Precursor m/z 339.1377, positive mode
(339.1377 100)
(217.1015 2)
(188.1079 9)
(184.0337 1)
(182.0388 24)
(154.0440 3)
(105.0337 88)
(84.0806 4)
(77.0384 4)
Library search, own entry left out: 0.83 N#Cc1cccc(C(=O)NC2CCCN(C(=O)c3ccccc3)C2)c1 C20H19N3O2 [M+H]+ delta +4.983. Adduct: [M+H]+. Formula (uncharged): C16H22N2O4S. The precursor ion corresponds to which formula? C16H23N2O4S+. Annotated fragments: 188.1079 C12H14NO+, 105.0337 C7H5O+, 77.0384 C6H5+. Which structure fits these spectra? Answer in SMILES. CCS(=O)(=O)CC(=O)NC1CCN(C(=O)c2ccccc2)CC1. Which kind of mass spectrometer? Bruker timsTOF Pro 2. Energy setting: 20 eV. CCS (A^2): 175.9.
